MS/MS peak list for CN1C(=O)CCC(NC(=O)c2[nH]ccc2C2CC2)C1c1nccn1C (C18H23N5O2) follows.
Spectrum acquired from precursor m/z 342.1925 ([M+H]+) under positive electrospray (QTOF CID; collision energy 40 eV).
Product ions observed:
strong (>30%): 106.066 [C7H8N+] 150.103 [C8H12N3+] 178.098 [C9H12N3O+] 192.114 [C10H14N3O+]
medium (5-30%): 83.062 [C4H7N2+] 96.069 [C5H8N2+] 109.077 [C6H9N2+] 134.061 [C8H8NO+] 164.119 [C9H14N3+] 172.088 [C10H10N3+] 204.077 [C10H10N3O2+] 209.140 [C10H17N4O+]
